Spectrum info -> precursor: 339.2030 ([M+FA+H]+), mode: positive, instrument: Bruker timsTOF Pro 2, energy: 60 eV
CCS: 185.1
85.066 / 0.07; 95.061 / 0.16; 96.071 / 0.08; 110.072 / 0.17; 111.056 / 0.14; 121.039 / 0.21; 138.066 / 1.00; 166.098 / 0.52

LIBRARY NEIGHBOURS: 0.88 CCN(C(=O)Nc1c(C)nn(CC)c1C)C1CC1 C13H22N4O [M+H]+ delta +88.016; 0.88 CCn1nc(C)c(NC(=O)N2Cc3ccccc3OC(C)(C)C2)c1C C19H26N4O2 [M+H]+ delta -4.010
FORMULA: C15H24N4O2
RDBE: 6
SMILES: CCn1nc(C)c(NC(=O)N2CC=C(COC)CC2)c1C
